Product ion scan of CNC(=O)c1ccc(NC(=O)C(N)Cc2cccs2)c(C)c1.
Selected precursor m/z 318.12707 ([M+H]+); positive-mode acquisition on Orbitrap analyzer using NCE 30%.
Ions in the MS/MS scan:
# >30%
126.03706 [C6H8NS+]; 165.10220 [C9H13N2O+]; 134.05997 [C8H8NO+]
# 5-30%
146.06014 [C9H8NO+]; 108.08046 [C7H10N+]; 220.10802 [C11H14N3O2+]; 99.02602 [C5H7S+]; 137.00574 [C7H5OS+]
